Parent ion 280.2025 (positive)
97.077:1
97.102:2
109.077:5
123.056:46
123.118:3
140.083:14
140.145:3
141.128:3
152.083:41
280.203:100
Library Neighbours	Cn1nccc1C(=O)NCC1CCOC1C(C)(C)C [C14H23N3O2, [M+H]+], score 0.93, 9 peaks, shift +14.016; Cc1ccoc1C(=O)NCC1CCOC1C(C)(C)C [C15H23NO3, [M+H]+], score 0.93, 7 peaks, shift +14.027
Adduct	[M+H]+
Neutral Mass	279.1947
Formula	C15H25N3O2
Fragments	152.083 C7H10N3O+, 140.083 C6H10N3O+, 123.056 C6H7N2O+
Smiles	Cc1cc(C(=O)NCC2CCOC2C(C)(C)C)n(C)n1
Instrument	Bruker timsTOF Pro 2
Collision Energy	20 eV
Ccs	174.6
